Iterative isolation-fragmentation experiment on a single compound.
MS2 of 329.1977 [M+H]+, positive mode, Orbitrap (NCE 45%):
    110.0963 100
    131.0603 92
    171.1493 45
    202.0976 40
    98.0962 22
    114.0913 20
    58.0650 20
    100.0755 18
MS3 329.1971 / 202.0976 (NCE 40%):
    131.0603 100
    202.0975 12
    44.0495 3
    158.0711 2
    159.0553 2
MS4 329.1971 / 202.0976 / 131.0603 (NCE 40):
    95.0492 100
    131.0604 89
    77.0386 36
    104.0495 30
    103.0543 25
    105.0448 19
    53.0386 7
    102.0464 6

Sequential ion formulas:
C18H25N4O2+, minus C7H13NO gives C11H12N3O+, minus C3H5NO gives C8H7N2+
{"formula": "C18H24N4O2", "smiles": "C1CN(C(=O)Cc2ccc3cn[nH]c3c2)C2CN(CC)CCC2O1"}
